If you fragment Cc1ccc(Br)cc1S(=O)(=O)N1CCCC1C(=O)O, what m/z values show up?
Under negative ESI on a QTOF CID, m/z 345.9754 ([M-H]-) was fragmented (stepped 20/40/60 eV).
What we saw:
| m/z | rel. int. | ion |
|---|---|---|
| 78.9185 | 44 | Br- |
| 168.9661 | 10 | C7H6Br- |
| 232.9276 | 100 | C7H6BrO2S- |
| 345.9763 | 20 | C12H13BrNO4S- |
